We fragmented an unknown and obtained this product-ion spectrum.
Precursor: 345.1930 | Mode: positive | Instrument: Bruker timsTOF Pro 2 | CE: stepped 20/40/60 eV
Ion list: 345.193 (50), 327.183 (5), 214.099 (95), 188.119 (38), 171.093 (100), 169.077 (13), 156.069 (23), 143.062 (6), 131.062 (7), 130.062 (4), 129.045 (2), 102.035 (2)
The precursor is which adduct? [M+H]+. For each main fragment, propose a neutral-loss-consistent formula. 214.099 C12H12N3O+, 188.119 C11H14N3+, 171.093 C11H11N2+. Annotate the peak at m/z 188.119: C11H14N3+. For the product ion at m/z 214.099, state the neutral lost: C6H13NO2. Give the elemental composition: C18H24N4O3. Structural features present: alcohol, urea, benzene ring, imidazole. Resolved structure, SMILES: O=C(NCc1nc2ccccc2n1C1CC1)NCC1(O)CCOCC1.
